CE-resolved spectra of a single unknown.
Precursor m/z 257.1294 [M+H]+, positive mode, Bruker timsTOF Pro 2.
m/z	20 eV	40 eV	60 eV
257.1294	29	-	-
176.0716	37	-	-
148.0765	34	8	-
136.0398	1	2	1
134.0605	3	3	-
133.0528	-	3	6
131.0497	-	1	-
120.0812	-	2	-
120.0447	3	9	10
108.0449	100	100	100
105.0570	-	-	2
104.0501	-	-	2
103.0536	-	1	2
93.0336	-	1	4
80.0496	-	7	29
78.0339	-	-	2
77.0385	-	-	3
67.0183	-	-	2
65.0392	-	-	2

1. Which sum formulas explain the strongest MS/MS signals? 176.0716 C10H10NO2+; 148.0765 C9H10NO+; 108.0449 C6H6NO+; 80.0496 C5H6N+
2. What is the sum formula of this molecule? C15H16N2O2
3. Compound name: 2-methyl-4-(1-methyl-1H-pyrrole-3-carbonyl)-3,4-dihydro-2H-1,4-benzoxazine
4. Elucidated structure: CC1CN(C(=O)c2ccn(C)c2)c2ccccc2O1
